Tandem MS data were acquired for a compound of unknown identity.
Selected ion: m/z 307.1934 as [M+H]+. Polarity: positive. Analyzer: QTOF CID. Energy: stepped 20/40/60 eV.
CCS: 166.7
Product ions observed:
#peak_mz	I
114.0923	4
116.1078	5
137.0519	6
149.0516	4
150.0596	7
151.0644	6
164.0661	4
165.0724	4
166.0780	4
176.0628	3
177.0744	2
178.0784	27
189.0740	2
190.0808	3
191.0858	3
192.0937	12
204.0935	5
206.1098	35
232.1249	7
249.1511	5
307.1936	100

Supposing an [M+H]+ ion, M works out to 307.1934 - 1.0073 = 306.1861 Da.
Taking C16H23FN4O from the 16 candidates at 10 ppm (+1.7 ppm error, RDBE 7).
Candidate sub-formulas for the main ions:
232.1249 C13H15FN3+, loss of C3H9NO
206.1098 C11H13FN3+, loss of C5H11NO
192.0937 C10H11FN3+, loss of C6H13NO
178.0784 C9H9FN3+, loss of C7H15NO
150.0596 C8H7FN2+, loss of C8H17N2O
137.0519 C7H6FN2+, loss of C9H18N2O
116.1078 C6H14NO+, loss of C10H10FN3
Bond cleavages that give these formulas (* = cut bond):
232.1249 *CCCN(CC*)c1nc2c(F)cccc2n1C
150.0596 *c1nc2c(F)cccc2n1C
137.0519 *c1nc2c(F)cccc2n1*
So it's N1(c2nc3c(F)cccc3n2C)CCCN(C(C)CO)CC1, which fits C16H23FN4O.
